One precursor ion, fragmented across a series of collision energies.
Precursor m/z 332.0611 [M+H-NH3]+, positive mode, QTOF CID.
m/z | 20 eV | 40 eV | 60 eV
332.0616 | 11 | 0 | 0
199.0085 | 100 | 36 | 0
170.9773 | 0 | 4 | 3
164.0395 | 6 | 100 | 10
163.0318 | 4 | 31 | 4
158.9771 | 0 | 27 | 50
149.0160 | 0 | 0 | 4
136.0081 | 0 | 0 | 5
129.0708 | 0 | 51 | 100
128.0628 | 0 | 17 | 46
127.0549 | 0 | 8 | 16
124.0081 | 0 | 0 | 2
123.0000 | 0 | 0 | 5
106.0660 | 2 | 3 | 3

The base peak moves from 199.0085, C10H9Cl2+, at the lowest energy to 129.0708, C10H9+, at the highest.
{"fragments": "199.0085 C10H9Cl2+, 164.0395 C10H9Cl+, 163.0318 C10H8Cl+, 158.9771 C7H5Cl2+, 129.0708 C10H9+, 128.0628 C10H8+, 127.0549 C10H7+", "formula": "C18H18Cl2N2O", "smiles": "NCc1ccc(NC(=O)C2(c3c(Cl)cccc3Cl)CCC2)cc1"}
